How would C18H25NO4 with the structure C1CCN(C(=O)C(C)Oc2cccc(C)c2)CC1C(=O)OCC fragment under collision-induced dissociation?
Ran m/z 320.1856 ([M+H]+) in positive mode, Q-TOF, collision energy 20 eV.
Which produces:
'84.0808','5'|'112.0761','13'|'124.0757','5'|'135.0810','52'|'138.0918','10'|'156.1023','24'|'158.1182','46'|'166.0869','76'|'184.1338','42'|'212.1286','40'|'218.1174','4'|'246.1493','6'|'274.1437','15'|'320.1862','100'
CCS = 176.2
